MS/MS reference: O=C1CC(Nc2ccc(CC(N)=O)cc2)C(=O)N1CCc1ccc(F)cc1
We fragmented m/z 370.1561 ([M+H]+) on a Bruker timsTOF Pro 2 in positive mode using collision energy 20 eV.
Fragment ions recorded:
133.0525 61 C8H7NO+
177.1022 29 C10H13N2O+
325.1353 999 C19H18FN2O2+
342.1625 37 C19H21FN3O2+
353.1298 189 C20H18FN2O3+
370.1558 61 C20H21FN3O3+
CCS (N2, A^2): 188.6
